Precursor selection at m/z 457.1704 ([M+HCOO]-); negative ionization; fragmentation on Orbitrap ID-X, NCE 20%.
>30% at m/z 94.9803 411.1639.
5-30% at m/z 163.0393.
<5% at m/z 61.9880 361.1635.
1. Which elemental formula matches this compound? C20H28O9
2. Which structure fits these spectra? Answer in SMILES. CC(CC(C)OC1OC(CO)C(O)C(O)C1O)OC(=O)C=Cc1ccc(O)cc1
3. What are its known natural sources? Vaccinium myrtillus
